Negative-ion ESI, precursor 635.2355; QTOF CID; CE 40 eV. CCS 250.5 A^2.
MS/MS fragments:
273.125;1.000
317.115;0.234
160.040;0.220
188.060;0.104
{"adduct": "[2M-H]-", "formula": "C16H18N2O5", "smiles": "CC(C)CC(NC(=O)c1ccc2c(c1)C(=O)N(C)C2=O)C(=O)O"}
